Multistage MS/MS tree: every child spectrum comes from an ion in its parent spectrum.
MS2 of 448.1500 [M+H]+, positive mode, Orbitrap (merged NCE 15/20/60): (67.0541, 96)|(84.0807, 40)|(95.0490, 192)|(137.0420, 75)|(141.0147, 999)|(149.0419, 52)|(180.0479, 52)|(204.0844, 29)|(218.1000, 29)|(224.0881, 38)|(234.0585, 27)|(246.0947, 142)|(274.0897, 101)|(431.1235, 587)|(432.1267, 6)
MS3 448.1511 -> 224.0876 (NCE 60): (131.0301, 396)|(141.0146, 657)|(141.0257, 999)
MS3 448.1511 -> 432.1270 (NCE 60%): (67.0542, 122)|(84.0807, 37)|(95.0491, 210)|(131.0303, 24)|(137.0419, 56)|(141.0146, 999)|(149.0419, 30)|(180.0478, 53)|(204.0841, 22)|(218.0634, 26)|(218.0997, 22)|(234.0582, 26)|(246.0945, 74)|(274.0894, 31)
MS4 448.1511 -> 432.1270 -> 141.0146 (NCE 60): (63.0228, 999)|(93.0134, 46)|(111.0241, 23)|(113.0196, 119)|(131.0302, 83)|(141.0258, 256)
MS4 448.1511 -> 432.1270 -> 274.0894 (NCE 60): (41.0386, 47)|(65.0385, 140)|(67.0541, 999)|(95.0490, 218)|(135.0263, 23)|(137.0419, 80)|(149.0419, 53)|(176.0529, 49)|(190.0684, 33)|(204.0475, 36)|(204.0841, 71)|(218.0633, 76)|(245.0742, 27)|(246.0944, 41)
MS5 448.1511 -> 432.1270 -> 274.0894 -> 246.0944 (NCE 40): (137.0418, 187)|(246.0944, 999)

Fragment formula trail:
C22H24F2N3O3S+ -(C10H12N2O2S)-> C12H12F2NO+
Elemental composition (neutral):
C22H23F2N3O3S
Chemical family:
Benzene and substituted derivatives / Benzoyl derivatives
Substance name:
N-(3-carbamoyl-4,5,6,7-tetrahydro-1-benzothiophen-2-yl)-1-(3,5-difluorobenzoyl)piperidine-3-carboxamide
Predicted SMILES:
NC(=O)c1c(NC(=O)C2CCCN(C(=O)c3cc(F)cc(F)c3)C2)sc2c1CCCC2
